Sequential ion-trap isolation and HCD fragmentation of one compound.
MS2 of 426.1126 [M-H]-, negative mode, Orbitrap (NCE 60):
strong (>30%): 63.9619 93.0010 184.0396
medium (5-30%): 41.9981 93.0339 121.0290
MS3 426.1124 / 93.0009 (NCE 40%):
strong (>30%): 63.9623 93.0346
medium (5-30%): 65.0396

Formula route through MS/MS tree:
C21H20N3O5S-, minus C19H15N3O3 gives C2H5O2S-
1. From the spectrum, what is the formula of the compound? C21H21N3O5S
2. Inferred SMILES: CCS(=O)(=O)c1ccc(-c2ccc(NC(=O)c3c(OC)cccc3OC)cc2)nn1
